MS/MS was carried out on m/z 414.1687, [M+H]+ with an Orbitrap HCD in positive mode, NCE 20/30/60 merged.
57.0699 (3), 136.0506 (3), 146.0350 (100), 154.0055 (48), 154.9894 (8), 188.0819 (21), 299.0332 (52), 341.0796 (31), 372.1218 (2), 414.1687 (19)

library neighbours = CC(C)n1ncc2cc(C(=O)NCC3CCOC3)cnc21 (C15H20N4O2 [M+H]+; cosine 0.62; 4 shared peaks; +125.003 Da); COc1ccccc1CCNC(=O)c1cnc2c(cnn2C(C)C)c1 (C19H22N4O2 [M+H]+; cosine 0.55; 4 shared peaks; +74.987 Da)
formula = C21H24ClN5O2
precursor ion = C21H25ClN5O2+
fragments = 299.0332 C14H8ClN4O2+; 154.0055 C7H5ClNO+; 146.0350 C7H4N3O+
name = N-{3-chloro-4-[(2-methylpropyl)carbamoyl]phenyl}-1-(propan-2-yl)-1H-pyrazolo[3,4-b]pyridine-5-carboxamide
smiles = CC(C)CNC(=O)c1ccc(NC(=O)c2cnc3c(cnn3C(C)C)c2)cc1Cl
